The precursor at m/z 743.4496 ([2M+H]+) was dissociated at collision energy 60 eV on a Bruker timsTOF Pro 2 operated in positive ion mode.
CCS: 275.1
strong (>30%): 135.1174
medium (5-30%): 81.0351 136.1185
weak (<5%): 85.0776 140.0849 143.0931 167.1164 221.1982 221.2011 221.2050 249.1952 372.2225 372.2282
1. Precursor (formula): C42H59N6O6+
2. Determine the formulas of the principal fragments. 135.1174 C10H15+, 81.0351 C5H5O+
3. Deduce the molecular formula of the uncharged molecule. C21H29N3O3
4. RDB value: 9
5. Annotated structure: O=C(NCc1ccco1)N1CCN(C(=O)C23CC4CC(CC(C4)C2)C3)CC1
